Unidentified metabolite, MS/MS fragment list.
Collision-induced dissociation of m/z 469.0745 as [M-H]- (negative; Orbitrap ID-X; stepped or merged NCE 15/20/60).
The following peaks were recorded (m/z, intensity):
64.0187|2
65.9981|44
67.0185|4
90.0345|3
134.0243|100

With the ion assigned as [M-H]-, the free molecule has mass 469.0745 + 1.0073 = 470.0818.
Searched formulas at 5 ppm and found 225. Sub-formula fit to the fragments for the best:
C19H22N2O8S2 0.0 ppm, 100%
C29H15N2O3P -0.5 ppm, 100%
C15H19FN2O14 -0.5 ppm, 100%
C28H11FN4O3 +0.5 ppm, 100%
C20H12F6N4O3 +0.9 ppm, 100%
Candidates C20H12F6N4O3 and C19H22N2O8S2 share identical fragment coverage; final call C20H12F6N4O3 (+0.9 ppm, RDBE 14).
Diagnostic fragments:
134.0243 C7H4NO2-, loss of C13H7F6N3O
67.0185 C4H3O-, loss of C16H8F6N4O2
65.9981 C3NO-, loss of C17H11F6N3O2
Assign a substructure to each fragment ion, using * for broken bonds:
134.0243 *c1cc(-c2ccco2)on1
67.0185 *c1ccco1
65.9981 *c1cc(*)on1
What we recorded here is Ceapin-A7, with formula C20H12F6N4O3 and SMILES O=C(Nc1cnn(Cc2ccc(C(F)(F)F)cc2C(F)(F)F)c1)c1cc(-c2ccco2)on1.
